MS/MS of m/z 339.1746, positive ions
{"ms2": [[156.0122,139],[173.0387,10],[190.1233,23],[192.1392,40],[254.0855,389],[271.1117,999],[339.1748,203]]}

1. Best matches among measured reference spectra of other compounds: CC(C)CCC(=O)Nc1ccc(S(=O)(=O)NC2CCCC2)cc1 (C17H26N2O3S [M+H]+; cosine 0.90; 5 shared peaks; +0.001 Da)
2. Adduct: [M+H]+
3. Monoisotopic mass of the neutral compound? 338.1664
4. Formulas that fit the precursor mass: C17H26N2O3S (+2.7 ppm), C16H29Cl2FN2 (-5.5 ppm), C9H23ClN10O2 (-6.1 ppm), C14H30N2O3S2 (-7.3 ppm); 43 CHNOPSFCl formulas within 10 ppm
5. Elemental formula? C17H26N2O3S
6. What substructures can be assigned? amide; sulfonamide; benzene ring
7. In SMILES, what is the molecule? CCC(CC)C(=O)Nc1ccc(S(=O)(=O)NC2CCCC2)cc1
8. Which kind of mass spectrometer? Bruker timsTOF Pro 2
9. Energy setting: 20 eV
10. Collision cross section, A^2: 191.3
